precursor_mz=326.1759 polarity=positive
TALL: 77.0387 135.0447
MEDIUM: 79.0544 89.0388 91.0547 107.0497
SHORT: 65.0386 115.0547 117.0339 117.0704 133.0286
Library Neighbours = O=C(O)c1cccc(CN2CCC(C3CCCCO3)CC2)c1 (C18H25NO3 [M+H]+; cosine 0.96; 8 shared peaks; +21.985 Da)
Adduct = [M+H]+
Candidate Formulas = C20H23NO3 (+2.6 ppm), C14H25F2NO5 (-4.5 ppm), C12H27N3O5S (+4.6 ppm), C15H32ClNS2 (+6.6 ppm), C13H28FN3OS2 (+8.7 ppm); 29 CHNOPSFCl formulas within 10 ppm
Formula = C20H23NO3
Rdbe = 10
Groups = carboxylic acid, alcohol, tertiary amine, benzene ring, piperidine
Smiles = O=C(O)c1cccc(CN2CCC(c3ccccc3)C(CO)C2)c1
Instrument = Bruker timsTOF Pro 2
Collision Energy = 60 eV
Ccs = 180.1
